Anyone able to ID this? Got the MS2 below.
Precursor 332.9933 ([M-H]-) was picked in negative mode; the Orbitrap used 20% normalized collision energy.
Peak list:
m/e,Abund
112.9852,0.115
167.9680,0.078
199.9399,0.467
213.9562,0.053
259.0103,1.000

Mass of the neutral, [M-H]- basis: 332.9933 + 1.0073 = 334.0006 Da
There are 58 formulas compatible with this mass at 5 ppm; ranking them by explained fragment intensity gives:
C10H8F2N4O3S2 0.0 ppm, 100%
C15H11ClN2OS2 +1.3 ppm, 100%
C14H11N2O2PS2 +1.9 ppm, 100%
Candidates C15H11ClN2OS2 and C10H8F2N4O3S2 explain the spectrum equally; C15H11ClN2OS2 is correct (+1.3 ppm, RDBE 11).
Here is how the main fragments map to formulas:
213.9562 C8H5ClNS2-, loss of C7H5NO
199.9399 C7H3ClNS2-, loss of C8H7NO
167.9680 C7H3ClNS-, loss of C8H7NOS
Substructure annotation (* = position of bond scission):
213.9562 *CSc1nc2cc(Cl)ccc2s1
199.9399 *Sc1nc2cc(Cl)ccc2s1
167.9680 *c1nc2cc(Cl)ccc2s1
Final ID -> c1cc2sc(SCC(=O)Nc3ccccc3)nc2cc1Cl | C15H11ClN2OS2
